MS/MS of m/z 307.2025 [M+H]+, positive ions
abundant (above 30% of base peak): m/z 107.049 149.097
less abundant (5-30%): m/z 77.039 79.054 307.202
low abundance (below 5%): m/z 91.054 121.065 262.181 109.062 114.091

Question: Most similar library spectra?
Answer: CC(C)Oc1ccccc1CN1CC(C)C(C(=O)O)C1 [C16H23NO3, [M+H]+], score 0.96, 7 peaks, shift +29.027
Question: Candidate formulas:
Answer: C17H26N2O3 (+2.9 ppm), C12H27ClN6O (+5.7 ppm), C10H23FN8O2 (+7.9 ppm); 14 CHNOPSFCl formulas within 10 ppm
Question: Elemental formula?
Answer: C17H26N2O3
Question: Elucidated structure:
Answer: COCC1(C(N)=O)CCCN1Cc1ccccc1OC(C)C
Question: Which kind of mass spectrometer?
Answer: Bruker timsTOF Pro 2
Question: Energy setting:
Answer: stepped 20/40/60 eV
Question: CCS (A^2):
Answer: 168.8
